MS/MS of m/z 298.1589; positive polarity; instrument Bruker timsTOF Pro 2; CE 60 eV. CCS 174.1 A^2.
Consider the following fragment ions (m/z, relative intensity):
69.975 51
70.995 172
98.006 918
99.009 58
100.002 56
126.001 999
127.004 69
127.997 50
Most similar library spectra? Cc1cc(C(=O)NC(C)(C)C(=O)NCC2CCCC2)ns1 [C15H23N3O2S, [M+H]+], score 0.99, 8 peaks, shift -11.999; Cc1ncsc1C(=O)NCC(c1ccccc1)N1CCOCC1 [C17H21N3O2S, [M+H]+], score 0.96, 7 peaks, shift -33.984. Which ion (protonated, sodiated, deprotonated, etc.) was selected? [M+H]+. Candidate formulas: C14H20F5N (+0.1 ppm), C12H17F2N7 (+0.9 ppm), C14H23N3O2S (+1.8 ppm), C9H24ClN7S (+4.6 ppm), C15H24NO3P (+7.5 ppm); 22 CHNOPSFCl formulas within 10 ppm. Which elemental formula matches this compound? C14H23N3O2S. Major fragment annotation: 126.001 C5H4NOS+; 98.006 C4H4NS+. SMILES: Cc1cc(C(=O)NC(C)(C)C(=O)NCC(C)(C)C)ns1. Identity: N-(2,2-dimethylpropyl)-2-methyl-2-[(5-methyl-1,2-thiazol-3-yl)formamido]propanamide.
